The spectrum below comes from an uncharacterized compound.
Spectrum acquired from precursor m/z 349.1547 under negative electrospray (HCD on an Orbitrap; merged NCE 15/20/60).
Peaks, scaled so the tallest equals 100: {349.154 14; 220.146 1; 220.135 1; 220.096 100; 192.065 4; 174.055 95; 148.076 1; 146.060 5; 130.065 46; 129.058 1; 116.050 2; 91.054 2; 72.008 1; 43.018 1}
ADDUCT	[M-H]-
FORMULA	C21H22N2O3
CLASS	Benzene and substituted derivatives / Benzoic acids and derivatives
SMILES	CCOC(=O)C(Cc1c[nH]c2ccccc12)NC(=O)c1ccc(C)cc1
